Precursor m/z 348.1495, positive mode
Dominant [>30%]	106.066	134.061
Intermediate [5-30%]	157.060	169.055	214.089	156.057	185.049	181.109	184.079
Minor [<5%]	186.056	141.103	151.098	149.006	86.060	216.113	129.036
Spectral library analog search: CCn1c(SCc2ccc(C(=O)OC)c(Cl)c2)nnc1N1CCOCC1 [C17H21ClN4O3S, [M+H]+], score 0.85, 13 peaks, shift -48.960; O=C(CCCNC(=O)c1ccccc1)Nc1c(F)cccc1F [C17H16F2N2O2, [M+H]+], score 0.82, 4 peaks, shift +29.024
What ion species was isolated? [M+H]+
So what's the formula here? C16H21N5O2S
Peak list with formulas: 169.055 C6H9N4S+; 134.061 C8H8NO+; 106.066 C7H8N+
Proposed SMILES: CCn1c(SCc2ccc(C(N)=O)cc2)nnc1N1CCOCC1
Instrument: Bruker timsTOF Pro 2
Which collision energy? 40 eV
CCS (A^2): 173.4
